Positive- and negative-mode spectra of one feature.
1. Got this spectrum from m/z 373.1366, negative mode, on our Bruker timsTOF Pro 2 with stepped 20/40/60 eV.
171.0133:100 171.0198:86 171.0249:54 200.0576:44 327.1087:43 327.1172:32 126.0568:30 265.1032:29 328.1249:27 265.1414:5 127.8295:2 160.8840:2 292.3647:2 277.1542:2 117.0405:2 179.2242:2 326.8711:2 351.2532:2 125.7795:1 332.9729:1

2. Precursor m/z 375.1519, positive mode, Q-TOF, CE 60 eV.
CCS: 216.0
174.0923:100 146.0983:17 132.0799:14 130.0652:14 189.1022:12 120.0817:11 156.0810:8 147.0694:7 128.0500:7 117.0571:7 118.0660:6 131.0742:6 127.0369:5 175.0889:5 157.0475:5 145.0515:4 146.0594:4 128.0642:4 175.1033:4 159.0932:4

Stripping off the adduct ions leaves 374.1439 from 373.1366 as [M-H]-, 374.1446 from 375.1519 as [M+H]+.
formula	C20H20F2N2O3
fragments	from the [M-H]- precursor, 328.1249 C18H17FN2O3-; 327.1172 C18H16FN2O3-; 327.1087 C19H15F2NO2-; 200.0576 C11H8N2O2-
smiles	COC(C(=O)NC(C)c1ccc2c(c1)CCC(=O)N2)c1cc(F)cc(F)c1
name	2-(3,5-difluorophenyl)-2-methoxy-N-[1-(2-oxo-1,2,3,4-tetrahydroquinolin-6-yl)ethyl]acetamide
